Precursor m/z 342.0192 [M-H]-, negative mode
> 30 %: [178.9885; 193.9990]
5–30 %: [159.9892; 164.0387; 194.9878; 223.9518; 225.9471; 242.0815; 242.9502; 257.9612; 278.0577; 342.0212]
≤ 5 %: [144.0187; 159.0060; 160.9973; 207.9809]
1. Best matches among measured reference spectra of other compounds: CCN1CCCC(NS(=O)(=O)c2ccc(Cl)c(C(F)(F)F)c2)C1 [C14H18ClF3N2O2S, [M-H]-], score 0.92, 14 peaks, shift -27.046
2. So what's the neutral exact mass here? 343.0257
3. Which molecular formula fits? C12H13ClF3NO3S
4. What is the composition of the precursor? C12H12ClF3NO3S-
5. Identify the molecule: 4-chloro-N-[(oxolan-3-yl)methyl]-3-(trifluoromethyl)benzene-1-sulfonamide
6. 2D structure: O=S(=O)(NCC1CCOC1)c1ccc(Cl)c(C(F)(F)F)c1
7. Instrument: Bruker timsTOF Pro 2
8. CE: 40 eV
9. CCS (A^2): 169.7
